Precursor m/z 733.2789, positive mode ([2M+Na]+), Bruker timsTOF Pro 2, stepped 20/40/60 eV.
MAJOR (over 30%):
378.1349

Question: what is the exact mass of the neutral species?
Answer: 355.1445
Question: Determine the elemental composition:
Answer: C18H18FN5O2
Question: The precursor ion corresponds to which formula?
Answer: C36H36F2N10NaO4+
Question: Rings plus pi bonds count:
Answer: 12
